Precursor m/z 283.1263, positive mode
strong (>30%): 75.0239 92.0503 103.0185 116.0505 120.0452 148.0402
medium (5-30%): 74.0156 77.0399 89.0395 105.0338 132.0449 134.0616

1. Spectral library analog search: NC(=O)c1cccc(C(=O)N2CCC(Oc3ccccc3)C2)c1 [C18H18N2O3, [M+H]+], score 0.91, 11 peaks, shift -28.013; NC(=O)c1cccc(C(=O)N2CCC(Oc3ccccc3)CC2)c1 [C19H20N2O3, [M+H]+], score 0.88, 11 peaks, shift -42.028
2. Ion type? [M+H]+
3. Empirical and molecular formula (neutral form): C14H16F2N2O2
4. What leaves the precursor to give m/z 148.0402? C6H11F2N
5. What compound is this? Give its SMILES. CC1(CC(F)F)CN(C(=O)c2cccc(C(N)=O)c2)C1
6. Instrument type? Bruker timsTOF Pro 2
7. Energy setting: 60 eV
